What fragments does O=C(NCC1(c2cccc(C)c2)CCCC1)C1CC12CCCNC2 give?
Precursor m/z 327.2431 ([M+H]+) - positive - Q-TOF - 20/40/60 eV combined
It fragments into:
**above 30% of base peak** 96.0816 [C6H10N+], 327.2436 [C21H31N2O+]
**5-30%** 80.0505 [C5H6N+], 81.0583 [C5H7N+], 105.0708 [C8H9+], 138.0922 [C8H12NO+], 232.1704 [C15H22NO+]
**below 5%** 77.0398 [C6H5+], 79.0554 [C6H7+], 84.0818 [C5H10N+], 173.1330 [C13H17+], 190.1598 [C13H20N+], 298.2174 [C20H28NO+]
Collision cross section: 183.6
